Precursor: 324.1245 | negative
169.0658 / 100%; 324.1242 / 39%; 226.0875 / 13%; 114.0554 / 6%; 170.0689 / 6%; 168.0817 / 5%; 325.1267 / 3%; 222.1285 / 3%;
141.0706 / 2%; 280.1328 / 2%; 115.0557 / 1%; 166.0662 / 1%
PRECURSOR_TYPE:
[M-H]-
Exact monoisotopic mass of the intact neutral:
325.1314
Neutral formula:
C19H19NO4
Compound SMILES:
O=C(O)C1CCN(C(=O)COc2ccccc2-c2ccccc2)C1
Instrument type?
Bruker timsTOF Pro 2
Energy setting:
20/40/60 eV combined
Collision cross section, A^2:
192.3
